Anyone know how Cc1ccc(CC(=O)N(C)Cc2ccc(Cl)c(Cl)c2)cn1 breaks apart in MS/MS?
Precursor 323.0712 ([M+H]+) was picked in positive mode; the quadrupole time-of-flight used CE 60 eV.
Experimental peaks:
intense (over 30%):
106.066 [C7H8N+],107.073 [C7H9N+],134.061 [C8H8NO+]
moderate (5 to 30%):
77.039 [C6H5+],79.055,92.050 [C6H6N+],158.977 [C7H5Cl2+]
faint (up to 5%):
78.034 [C5H4N+],80.050 [C5H6N+],91.042 [C6H5N+],163.088
Collision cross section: 171.8
